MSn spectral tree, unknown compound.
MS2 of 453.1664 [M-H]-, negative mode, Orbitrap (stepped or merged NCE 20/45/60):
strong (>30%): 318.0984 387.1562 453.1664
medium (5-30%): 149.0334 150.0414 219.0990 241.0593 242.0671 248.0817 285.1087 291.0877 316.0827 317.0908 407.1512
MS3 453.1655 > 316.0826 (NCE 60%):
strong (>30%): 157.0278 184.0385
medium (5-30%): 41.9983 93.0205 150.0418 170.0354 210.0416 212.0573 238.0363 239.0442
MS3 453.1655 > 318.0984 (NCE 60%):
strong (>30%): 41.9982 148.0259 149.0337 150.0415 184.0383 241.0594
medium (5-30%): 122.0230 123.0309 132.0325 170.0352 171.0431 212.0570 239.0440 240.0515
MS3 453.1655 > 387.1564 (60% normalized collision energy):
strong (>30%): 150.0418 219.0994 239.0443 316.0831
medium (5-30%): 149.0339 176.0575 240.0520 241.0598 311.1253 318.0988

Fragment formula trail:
C25H21N6O3- -(C8H11NO)-> C17H10N5O2-
C25H21N6O3- -(C8H9NO)-> C17H12N5O2-
C25H21N6O3- -(C4H2O)-> C21H19N6O2-
formula: C25H22N6O3
name: Tirabrutinib
smiles: CC#CC(=O)N1CCC(n2c(=O)n(-c3ccc(Oc4ccccc4)cc3)c3c(N)ncnc32)C1
